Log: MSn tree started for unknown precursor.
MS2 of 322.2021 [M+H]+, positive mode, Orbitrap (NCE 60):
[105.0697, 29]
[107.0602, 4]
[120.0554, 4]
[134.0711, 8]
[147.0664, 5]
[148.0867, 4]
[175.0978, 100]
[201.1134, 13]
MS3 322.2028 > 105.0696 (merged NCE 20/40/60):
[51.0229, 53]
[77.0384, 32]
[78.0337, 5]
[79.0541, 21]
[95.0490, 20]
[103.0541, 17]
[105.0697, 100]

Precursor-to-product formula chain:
C19H24N5+ -(C11H15N5)-> C8H9+
State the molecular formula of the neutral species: C19H23N5. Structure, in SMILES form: Cc1cc2c(N3CCN(CCc4ccccc4)CC3)nccn2n1.
